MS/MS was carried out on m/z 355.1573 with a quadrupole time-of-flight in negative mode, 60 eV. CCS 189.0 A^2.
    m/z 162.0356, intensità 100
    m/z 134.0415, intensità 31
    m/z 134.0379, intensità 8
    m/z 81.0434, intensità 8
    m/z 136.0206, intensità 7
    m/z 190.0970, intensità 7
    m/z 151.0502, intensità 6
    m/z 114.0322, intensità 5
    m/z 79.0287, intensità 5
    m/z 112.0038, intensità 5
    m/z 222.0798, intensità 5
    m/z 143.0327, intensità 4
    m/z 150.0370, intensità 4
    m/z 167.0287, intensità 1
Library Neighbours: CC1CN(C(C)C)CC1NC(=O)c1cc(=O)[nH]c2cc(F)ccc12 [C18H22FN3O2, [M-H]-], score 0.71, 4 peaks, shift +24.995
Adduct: [M-H]-
Candidate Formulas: C19H21FN4O2 (-0.8 ppm), C18H28O5S (-3.3 ppm), C16H22F2N4O3 (-4.0 ppm); 58 CHNOPSFCl formulas within 10 ppm
Formula: C19H21FN4O2
Fragments: 150.0370 C8H5FNO-, 136.0206 C7H3FNO-, 134.0415 C8H5FN-
Groups: amide; lactam; benzene ring; pyrrolidine; pyrazole; aryl fluoride
Smiles: Cn1cc(CC2CCN(C(=O)C3CC(=O)Nc4cc(F)ccc43)C2)cn1
